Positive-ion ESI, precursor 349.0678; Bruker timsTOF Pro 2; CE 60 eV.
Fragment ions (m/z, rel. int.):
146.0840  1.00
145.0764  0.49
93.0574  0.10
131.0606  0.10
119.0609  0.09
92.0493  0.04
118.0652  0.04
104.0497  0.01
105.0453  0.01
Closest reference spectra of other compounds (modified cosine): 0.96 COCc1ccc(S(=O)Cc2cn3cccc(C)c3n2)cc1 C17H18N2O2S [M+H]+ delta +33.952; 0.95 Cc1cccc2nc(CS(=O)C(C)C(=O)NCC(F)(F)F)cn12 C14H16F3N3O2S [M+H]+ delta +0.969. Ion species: [M+H]+. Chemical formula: C16H16N2O3S2. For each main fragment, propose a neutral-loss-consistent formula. 146.0840 C9H10N2+; 145.0764 C9H9N2+; 131.0606 C8H7N2+; 119.0609 C7H7N2+. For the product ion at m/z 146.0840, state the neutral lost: C7H7O3S2. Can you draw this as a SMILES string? Cc1cccn2cc(CS(=O)c3ccccc3S(C)(=O)=O)nc12. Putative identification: 2-[(2-methanesulfonylbenzenesulfinyl)methyl]-8-methylimidazo[1,2-a]pyridine.
